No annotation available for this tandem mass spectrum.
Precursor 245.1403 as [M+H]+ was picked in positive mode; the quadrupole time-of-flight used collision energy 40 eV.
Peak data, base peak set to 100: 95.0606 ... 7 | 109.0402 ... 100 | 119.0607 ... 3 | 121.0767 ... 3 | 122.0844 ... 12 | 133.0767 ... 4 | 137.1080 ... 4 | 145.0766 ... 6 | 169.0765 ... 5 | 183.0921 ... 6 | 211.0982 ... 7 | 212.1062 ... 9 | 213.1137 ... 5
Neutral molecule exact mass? 244.1324
Parent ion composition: C13H17N4O+
Which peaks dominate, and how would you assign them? 212.1062 C12H12N4+; 122.0844 C7H10N2+; 109.0402 C5H5N2O+
MolecularFormula: C13H16N4O
Best-matching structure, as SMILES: Cc1cc(C(=O)Nc2ccccc2N(C)C)[nH]n1
Any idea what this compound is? N-[2-(dimethylamino)phenyl]-3-methyl-1H-pyrazole-5-carboxamide
